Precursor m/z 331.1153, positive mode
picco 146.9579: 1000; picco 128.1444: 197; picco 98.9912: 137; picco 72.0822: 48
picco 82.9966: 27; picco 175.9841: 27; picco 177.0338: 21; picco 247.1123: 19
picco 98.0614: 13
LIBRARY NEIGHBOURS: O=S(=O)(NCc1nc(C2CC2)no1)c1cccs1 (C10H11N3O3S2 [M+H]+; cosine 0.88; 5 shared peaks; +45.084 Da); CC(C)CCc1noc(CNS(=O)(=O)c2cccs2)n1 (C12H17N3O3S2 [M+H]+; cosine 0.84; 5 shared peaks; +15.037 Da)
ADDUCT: [M+H]+
NEUTRAL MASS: 330.1072
CANDIDATE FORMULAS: C12H23ClO8 (-0.4 ppm), C11H23FN2O4S2 (-0.9 ppm), C14H22N2O3S2 (+2.5 ppm), C17H18F4S (+4.5 ppm), C16H20F2O3S (-6.4 ppm); 72 CHNOPSFCl formulas within 10 ppm
FORMULA: C14H22N2O3S2
PRECURSOR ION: C14H23N2O3S2+
SMILES: CC(C)CCN(C(=O)CNS(=O)(=O)c1cccs1)C1CC1
INSTRUMENT: Bruker timsTOF Pro 2
COLLISION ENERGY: 40 eV
CCS: 177.8
